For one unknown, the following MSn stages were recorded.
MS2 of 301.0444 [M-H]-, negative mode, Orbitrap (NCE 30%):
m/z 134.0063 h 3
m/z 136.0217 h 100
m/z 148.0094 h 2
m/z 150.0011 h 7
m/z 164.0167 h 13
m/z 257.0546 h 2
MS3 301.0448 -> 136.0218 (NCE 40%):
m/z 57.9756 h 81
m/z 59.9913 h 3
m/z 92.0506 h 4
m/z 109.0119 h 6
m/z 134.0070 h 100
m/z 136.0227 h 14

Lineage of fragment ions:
C15H10FN2O2S- -(C8H4FNO2)-> C7H6NS-
FORMULA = C15H11FN2O2S
SMILES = O=C(Cn1c(=O)sc2ccccc21)Nc1cccc(F)c1
